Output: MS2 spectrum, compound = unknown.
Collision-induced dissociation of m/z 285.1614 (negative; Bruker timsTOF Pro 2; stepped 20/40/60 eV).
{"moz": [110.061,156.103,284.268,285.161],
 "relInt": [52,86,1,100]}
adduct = [M-H]-
neutral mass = 286.1681
formula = C17H22N2O2
rdbe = 8
groups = amide, benzene ring, indole
smiles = CCOC1CC(C(=O)N(C)Cc2cccc3[nH]ccc23)C1
